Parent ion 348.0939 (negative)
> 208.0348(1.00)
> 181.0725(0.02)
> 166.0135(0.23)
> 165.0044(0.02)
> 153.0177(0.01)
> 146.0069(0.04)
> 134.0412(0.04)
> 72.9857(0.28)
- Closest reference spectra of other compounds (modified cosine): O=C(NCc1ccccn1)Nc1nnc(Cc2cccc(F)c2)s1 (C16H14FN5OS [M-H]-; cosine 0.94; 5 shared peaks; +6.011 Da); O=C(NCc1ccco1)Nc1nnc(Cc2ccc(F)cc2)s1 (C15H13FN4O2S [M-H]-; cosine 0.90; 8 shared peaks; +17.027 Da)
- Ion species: [M-H]-
- Which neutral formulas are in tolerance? C15H16FN5O2S (+0.9 ppm), C14H21ClFN3O2S (-4.4 ppm), C12H20N3O7P (-7.8 ppm), C18H18F2NO2P (-9.0 ppm), C12H26ClFNO3PS (-9.1 ppm); 83 CHNOPSFCl formulas within 10 ppm
- Candidate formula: C15H16FN5O2S
- Fragment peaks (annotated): 208.0348 C9H7FN3S-
- SMILES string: CN1CC(NC(=O)Nc2nnc(Cc3cccc(F)c3)s2)CC1=O
- Instrument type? Bruker timsTOF Pro 2
- Collision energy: 40 eV
- Collision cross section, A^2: 200.5
